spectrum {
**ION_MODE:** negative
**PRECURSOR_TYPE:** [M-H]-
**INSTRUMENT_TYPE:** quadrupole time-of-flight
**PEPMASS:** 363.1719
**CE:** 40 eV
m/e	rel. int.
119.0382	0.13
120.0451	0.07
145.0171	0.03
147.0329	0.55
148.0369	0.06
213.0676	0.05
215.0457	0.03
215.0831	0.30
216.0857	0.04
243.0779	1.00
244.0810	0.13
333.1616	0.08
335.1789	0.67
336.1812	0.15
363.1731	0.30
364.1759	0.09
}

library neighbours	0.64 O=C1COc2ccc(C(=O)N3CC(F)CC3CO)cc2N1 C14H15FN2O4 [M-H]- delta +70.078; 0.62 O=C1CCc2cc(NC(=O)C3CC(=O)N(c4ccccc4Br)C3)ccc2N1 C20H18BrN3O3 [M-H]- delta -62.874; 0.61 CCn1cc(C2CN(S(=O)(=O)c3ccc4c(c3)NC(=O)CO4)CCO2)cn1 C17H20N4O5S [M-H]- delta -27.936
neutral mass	364.1787
candidate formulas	C22H24N2O3 (+1.3 ppm), C22H27ClF2 (+6.2 ppm), C16H29ClN2O5 (+7.4 ppm), C10H21F5N8O (+9.1 ppm); 62 CHNOPSFCl formulas within 10 ppm
formula	C22H24N2O3
smiles	CCC(c1ccccc1)C1CCCN1C(=O)c1ccc2c(c1)NC(=O)CO2
